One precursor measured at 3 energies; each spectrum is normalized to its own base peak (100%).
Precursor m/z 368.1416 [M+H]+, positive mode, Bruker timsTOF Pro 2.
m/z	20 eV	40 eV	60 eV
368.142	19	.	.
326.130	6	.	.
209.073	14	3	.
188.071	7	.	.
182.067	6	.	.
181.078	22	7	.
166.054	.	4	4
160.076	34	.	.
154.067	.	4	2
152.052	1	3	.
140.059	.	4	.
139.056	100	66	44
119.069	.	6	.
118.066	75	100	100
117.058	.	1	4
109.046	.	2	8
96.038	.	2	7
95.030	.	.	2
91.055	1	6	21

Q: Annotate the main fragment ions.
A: 209.073 C10H10FN2O2+; 181.078 C9H10FN2O+; 139.056 C8H8FO+
Q: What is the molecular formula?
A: C20H18FN3O3
Q: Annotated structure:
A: COc1ccc(Cc2noc(C3Cc4ccccc4N3C(C)=O)n2)c(F)c1
